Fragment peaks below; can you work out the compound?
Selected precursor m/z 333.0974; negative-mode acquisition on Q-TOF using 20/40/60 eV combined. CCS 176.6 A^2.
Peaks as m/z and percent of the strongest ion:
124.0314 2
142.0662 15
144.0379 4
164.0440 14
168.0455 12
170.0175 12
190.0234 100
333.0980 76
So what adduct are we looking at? [M-H]-
Precursor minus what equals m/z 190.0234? C10H9N
What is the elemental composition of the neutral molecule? C16H13F3N4O
Number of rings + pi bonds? 11
Annotated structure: Cc1c(C(F)(F)F)n[nH]c1NC(=O)Cc1cnc2ccccc2c1
